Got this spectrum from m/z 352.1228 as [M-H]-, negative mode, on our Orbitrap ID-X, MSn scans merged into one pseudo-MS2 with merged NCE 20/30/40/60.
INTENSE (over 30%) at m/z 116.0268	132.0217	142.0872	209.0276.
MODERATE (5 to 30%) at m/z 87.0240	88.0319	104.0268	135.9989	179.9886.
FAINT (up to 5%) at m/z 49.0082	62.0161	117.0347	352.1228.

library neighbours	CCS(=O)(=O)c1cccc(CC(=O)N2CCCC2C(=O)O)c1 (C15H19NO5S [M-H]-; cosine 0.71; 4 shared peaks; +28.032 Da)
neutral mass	353.1297
formula	C17H23NO5S
precursor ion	C17H22NO5S-
smiles	O=C(O)C1(NC(=O)Cc2ccc(S(=O)(=O)CC)cc2)CCCCC1
